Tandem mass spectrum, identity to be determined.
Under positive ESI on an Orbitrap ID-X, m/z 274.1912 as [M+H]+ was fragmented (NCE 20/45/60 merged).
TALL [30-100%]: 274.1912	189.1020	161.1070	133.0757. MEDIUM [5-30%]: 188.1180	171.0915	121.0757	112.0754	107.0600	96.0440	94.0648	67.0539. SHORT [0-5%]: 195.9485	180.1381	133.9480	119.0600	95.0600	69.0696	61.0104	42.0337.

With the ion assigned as [M+H]+, the free molecule has mass 274.1912 - 1.0073 = 273.1839.
How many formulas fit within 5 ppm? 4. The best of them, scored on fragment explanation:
C16H23N3O -0.7 ppm, 97%
C11H23F4N3 +4.1 ppm, 0%
C13H24FN3O2 -4.9 ppm, 15%
C9H20FN9 +5.0 ppm, 59%
m/z 189.1020 fits C16H23N3O (as C11H13N2O+) and rules out C9H20FN9.
Scoring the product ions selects C16H23N3O (mass error -0.7 ppm, RDBE 7).
MS2 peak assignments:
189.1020 C11H13N2O+, loss of C5H11N
188.1180 C11H14N3+, loss of C5H10O
161.1070 C10H13N2+, loss of C6H11NO
133.0757 C8H9N2+, loss of C8H15NO
107.0600 C6H7N2+, loss of C10H17NO
Fragment-to-structure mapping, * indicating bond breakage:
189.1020 *C(=O)C1CCCN(c2ccccn2)C1
161.1070 *C1CCCN(c2ccccn2)C1
Solution: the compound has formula C16H23N3O and SMILES O=C(NC1CCCC1)C1CCCN(c2ccccn2)C1.
